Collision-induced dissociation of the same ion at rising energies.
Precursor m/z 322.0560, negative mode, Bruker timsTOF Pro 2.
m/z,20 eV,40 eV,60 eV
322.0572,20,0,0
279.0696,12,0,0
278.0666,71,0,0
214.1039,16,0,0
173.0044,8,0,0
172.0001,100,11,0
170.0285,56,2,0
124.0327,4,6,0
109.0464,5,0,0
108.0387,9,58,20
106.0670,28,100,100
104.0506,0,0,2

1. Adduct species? [M-H]-
2. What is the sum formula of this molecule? C15H14FNO4S
3. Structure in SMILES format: Cc1cc(F)c(S(=O)(=O)N(C)c2ccccc2)cc1C(=O)O
